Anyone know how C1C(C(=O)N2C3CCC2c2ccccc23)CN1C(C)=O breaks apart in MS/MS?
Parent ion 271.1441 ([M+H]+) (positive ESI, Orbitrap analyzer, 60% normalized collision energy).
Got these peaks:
43.0177=4.2
55.0176=36.8
72.0441=30.9
84.0440=3.9
101.0706=6.0
128.0617=39.6
129.0695=100.0
145.0645=7.6
155.0599=4.2
